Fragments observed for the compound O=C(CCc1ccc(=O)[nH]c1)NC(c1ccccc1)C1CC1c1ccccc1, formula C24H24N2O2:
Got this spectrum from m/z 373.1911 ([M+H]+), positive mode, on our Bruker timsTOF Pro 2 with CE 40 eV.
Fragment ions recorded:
| m/z | rel. int. | ion |
|---|---|---|
| 91.0547 | 100 | C7H7+ |
| 105.0703 | 5 | C8H9+ |
| 106.0660 | 9 | C7H8N+ |
| 108.0447 | 10 | C6H6NO+ |
| 120.0812 | 3 | C8H10N+ |
| 122.0607 | 3 | C7H8NO+ |
| 128.0626 | 6 | C10H8+ |
| 129.0704 | 45 | C10H9+ |
| 150.0553 | 4 | C8H8NO2+ |
| 167.0819 | 9 | C8H11N2O2+ |
Ion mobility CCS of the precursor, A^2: 188.8
